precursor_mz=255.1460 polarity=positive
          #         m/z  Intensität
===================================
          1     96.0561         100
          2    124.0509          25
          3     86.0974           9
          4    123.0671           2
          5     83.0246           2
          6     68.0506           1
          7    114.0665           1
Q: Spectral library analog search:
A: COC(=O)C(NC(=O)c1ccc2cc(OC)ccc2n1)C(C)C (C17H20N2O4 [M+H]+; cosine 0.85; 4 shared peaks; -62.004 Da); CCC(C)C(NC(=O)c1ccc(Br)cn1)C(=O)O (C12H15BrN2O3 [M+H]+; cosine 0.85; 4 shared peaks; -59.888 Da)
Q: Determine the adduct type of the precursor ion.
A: [M+H]+
Q: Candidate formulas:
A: C11H18N4O3 (+3.3 ppm), C10H23ClN2O3 (-3.9 ppm), C9H15FN8 (-6.5 ppm), C10H22O7 (+8.5 ppm), C8H22N4O3S (-10.0 ppm); 10 CHNOPSFCl formulas within 10 ppm
Q: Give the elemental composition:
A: C11H18N4O3
Q: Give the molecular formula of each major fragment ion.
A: 124.0509 C5H6N3O+; 96.0561 C4H6N3+; 86.0974 C5H12N+
Q: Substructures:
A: carboxylic acid, amide
Q: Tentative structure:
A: CCCCC(NC(=O)Cc1nc(C)n[nH]1)C(=O)O
Q: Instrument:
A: Bruker timsTOF Pro 2
Q: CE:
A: 60 eV
Q: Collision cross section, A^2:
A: 166.0
